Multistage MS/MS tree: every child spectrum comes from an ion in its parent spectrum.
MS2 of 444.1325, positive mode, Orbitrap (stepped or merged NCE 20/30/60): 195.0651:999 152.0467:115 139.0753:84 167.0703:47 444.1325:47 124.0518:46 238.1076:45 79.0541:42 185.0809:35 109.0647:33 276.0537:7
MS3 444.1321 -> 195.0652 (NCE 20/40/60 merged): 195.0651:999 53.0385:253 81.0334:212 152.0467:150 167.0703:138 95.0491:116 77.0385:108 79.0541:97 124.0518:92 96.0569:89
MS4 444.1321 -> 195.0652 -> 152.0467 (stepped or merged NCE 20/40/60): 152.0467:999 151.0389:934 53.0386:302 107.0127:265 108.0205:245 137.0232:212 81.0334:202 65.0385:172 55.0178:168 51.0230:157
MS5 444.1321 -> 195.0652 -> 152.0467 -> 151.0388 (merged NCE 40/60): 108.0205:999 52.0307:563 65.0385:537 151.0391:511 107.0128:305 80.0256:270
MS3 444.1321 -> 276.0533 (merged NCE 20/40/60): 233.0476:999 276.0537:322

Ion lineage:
C22H23ClN3O5+ -(C12H12ClN3O)-> C10H11O4+ -(C2H3O)-> C8H8O3+ -(H)-> C8H7O3+
C22H23ClN3O5+ -(C9H12O3)-> C13H11ClN3O2+
{"adduct": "[M+H]+", "formula": "C22H22ClN3O5", "smiles": "COc1cc(C(=O)NCCn2nc(-c3ccc(Cl)cc3)ccc2=O)cc(OC)c1OC"}
